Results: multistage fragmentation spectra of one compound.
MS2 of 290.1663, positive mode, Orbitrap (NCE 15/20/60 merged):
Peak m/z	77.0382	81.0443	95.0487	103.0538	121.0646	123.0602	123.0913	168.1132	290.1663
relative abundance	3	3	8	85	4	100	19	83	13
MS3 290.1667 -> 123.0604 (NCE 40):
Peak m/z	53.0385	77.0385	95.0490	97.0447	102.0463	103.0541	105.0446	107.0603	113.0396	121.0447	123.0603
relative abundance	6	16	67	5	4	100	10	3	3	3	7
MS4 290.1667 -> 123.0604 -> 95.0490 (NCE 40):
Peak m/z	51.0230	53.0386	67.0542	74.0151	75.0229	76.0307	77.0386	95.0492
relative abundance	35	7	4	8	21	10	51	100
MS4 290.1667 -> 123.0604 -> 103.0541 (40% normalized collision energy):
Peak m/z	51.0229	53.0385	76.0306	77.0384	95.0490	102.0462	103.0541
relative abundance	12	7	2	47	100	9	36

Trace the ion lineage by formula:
C16H21FN3O+ -(C8H13N3O)-> C8H8F+ -(FH)-> C8H7+
Adduct	[M+H]+
Formula	C16H20FN3O
Smiles	CC(C)c1cnn(CC(=O)NC(C)c2ccc(F)cc2)c1
